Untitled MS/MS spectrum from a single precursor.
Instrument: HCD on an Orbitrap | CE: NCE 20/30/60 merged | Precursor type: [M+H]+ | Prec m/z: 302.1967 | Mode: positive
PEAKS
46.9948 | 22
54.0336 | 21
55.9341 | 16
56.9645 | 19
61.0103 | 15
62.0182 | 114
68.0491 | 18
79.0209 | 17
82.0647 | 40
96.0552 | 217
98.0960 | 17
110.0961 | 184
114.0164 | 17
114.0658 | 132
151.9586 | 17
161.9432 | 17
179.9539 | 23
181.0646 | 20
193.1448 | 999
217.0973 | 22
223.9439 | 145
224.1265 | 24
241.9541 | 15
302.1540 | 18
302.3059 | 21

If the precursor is [M+H]+, then M = 302.1967 - 1.0073 = 301.1894 Da.
5 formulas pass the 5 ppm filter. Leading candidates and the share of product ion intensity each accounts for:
C16H31NS2 -1.2 ppm, 20%
C15H27NO5 +1.7 ppm, 60%
C16H23N5O -2.8 ppm, 76%
C8H25ClFN9 -3.7 ppm, 47%
Assigning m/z 96.0552 as C4H6N3+ works for C16H23N5O; the same peak has no subformula in C15H27NO5.
In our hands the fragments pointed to C16H23N5O: -2.8 ppm, RDBE 8.
Explained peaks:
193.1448 C10H17N4+, loss of C6H7NO
110.0961 C7H12N+, loss of C9H12N4O
96.0552 C4H6N3+, loss of C12H18N2O
82.0647 C5H8N+, loss of C11H16N4O
Pretty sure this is Cc1cc(OCC2CCN(Cc3ncnn3C)CC2)ccn1 - formula checks out as C16H23N5O.
